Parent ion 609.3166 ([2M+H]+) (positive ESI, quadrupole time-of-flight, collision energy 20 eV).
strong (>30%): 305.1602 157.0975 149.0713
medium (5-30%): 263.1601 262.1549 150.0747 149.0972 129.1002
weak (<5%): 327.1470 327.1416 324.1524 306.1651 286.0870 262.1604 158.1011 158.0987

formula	C15H20N4O3
fragments	305.1602 C15H21N4O3+, 262.1549 C14H20N3O2+, 157.0975 C7H13N2O2+, 149.0713 C8H9N2O+
rdbe	8
smiles	CCC(C)C(NC(N)=O)C(=O)Nc1ccc2oc(C)nc2c1
